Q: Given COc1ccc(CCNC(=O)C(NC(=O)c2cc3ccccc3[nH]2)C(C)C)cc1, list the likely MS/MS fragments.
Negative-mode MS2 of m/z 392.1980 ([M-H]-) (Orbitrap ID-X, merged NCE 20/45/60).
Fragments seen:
41.998	20	CNO-
97.003	5
98.011	5
106.041	4
116.050	80	C8H6N-
116.071	13
141.045	11	C9H5N2-
141.066	29	C6H9N2O2-
159.055	37	C9H7N2O-
197.058	7	C11H7N3O-
197.107	4	C13H13N2-
198.042	8	C11H6N2O2-
213.102	6	C13H13N2O-
215.117	4	C13H15N2O-
232.083	27	C12H12N2O3-
240.112	11	C14H14N3O-
241.097	6	C14H13N2O2-
275.139	6	C15H19N2O3-
293.128	19
392.196	100	C23H26N3O3-
